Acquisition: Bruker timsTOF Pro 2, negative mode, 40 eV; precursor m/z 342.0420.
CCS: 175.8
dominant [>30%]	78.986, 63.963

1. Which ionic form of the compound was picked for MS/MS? [M-H]-
2. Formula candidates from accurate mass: C7H14ClF4N5O2S (0.0 ppm), C15H12F3NO3S (+0.8 ppm), C11H11F2N7S2 (+2.1 ppm), C10H13ClF3N5OS (+3.3 ppm); 108 CHNOPSFCl formulas within 10 ppm
3. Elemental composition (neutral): C15H12F3NO3S
4. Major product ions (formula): 78.986 CH3O2S-; 63.963 O2S-
5. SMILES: CS(=O)(=O)Cc1ccc(NC(=O)c2cccc(F)c2F)cc1F
